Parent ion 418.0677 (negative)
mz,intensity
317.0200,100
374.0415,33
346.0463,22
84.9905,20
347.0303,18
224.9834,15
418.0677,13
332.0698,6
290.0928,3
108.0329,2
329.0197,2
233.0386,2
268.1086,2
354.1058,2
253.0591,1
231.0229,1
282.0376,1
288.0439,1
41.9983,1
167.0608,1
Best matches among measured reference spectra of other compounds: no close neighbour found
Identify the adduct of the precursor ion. [M-H]-
Molecular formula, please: C16H16F3N3O5S
Key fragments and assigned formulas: 374.0415 C14H11F3N3O4S-; 224.9834 C7H4F3O3S-; 84.9905 CF3O-
Please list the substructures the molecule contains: amide, sulfone, alcohol, benzene ring, pyridine, trifluoromethyl
Report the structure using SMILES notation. CC(O)CNC(=O)c1ncc(S(=O)(=O)c2ccc(OC(F)(F)F)cc2)cc1N
Instrument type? Orbitrap ID-X
CE: 30% (normalized)
